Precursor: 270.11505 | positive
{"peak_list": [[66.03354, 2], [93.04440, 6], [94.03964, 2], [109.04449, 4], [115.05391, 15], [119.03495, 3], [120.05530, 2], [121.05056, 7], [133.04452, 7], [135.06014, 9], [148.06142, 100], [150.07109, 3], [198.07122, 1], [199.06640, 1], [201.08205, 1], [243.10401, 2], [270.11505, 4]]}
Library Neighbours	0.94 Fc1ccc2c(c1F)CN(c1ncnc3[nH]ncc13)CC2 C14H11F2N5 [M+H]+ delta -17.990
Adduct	[M+H]+
Candidate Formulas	C14H12FN5 (+0.4 ppm), C13H19NO3S (-2.9 ppm), C11H13F2N5O (-3.9 ppm); 7 CHNOPSFCl formulas within 5 ppm
Formula	C14H12FN5
Precursor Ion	C14H13FN5+
Fragments	148.06142 C6H6N5+; 135.06014 C9H8F+; 115.05391 C9H7+
Diagnostic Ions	109.04449 = fluorobenzyl
Groups	benzene ring, pyrazole, pyrimidine, aryl fluoride
Smiles	Fc1cccc2c1CN(c1ncnc3[nH]ncc13)CC2
Name	8-fluoro-2-{1H-pyrazolo[3,4-d]pyrimidin-4-yl}-1,2,3,4-tetrahydroisoquinoline
Instrument	Orbitrap ID-X
Collision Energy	60% (normalized)
